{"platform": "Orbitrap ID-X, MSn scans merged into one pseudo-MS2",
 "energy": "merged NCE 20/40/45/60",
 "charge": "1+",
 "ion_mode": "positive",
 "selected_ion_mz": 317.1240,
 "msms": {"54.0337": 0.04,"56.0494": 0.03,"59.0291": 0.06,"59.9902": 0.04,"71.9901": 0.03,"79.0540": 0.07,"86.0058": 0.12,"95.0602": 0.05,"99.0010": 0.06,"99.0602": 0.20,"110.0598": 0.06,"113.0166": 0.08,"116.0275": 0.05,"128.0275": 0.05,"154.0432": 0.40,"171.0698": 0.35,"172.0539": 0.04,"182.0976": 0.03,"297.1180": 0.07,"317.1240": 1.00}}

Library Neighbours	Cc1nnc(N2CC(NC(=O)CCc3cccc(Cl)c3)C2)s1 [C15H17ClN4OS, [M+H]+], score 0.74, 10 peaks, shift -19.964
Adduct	[M+H]+
Candidate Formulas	C13H18F2N4OS (-0.7 ppm), C11H21FO9 (-0.7 ppm), C13H24ClF2O2P (-1.0 ppm), C14H20O8 (+2.9 ppm), C10H19F3N4O2S (-4.3 ppm); 26 CHNOPSFCl formulas within 5 ppm
Formula	C13H18F2N4OS
Groups	amide
Smiles	Cc1nnc(N2CC(NC(=O)C3CCC(F)(F)CC3)C2)s1
